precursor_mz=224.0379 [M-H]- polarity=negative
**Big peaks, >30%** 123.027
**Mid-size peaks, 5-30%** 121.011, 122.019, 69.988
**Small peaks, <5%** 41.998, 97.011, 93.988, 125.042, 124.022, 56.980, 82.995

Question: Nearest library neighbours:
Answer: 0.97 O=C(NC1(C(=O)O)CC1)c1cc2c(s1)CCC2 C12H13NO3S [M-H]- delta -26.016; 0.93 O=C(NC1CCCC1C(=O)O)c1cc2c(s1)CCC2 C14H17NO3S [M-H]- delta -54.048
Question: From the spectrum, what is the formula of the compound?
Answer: C10H11NO3S
Question: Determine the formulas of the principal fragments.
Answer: 123.027 C7H7S-, 122.019 C7H6S-, 121.011 C7H5S-
Question: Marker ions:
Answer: 41.998 = cyanate
Question: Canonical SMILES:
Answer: c12sc(C(=O)NCC(=O)O)cc1CCC2
Question: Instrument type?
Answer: Orbitrap ID-X
Question: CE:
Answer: NCE 60
